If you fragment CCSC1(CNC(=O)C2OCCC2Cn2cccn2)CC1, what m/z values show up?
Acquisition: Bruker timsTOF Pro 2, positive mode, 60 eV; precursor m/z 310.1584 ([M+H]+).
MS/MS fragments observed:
strong (>30%): 79.055 [C6H7+] 81.070 83.050 [C5H7O+] 87.027 [C4H7S+]
medium (5-30%): 73.011 [C3H5S+] 75.027 [C3H7S+] 77.039 [C6H5+] 85.011 [C4H5S+] 113.042 [C6H9S+] 115.058 [C6H11S+] 128.071 [C6H10NO2+]
weak (<5%): 111.045 [C6H7O2+]
CCS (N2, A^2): 170.2
